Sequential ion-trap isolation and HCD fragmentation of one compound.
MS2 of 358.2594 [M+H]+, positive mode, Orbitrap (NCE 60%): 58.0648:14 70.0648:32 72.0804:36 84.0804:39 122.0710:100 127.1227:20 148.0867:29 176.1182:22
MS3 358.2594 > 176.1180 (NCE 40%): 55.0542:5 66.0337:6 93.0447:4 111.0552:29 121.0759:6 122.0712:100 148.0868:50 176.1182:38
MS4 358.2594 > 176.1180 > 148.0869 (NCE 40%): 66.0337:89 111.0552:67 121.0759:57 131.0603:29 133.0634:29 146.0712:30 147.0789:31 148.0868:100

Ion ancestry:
C20H32N5O+ -(C10H18N2O)-> C10H14N3+ -(C2H4)-> C8H10N3+
Question: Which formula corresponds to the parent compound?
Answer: C20H31N5O
Question: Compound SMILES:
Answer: CCN1CCN(CC#CCOC2CCN(c3cncc(C)n3)CC2)CC1
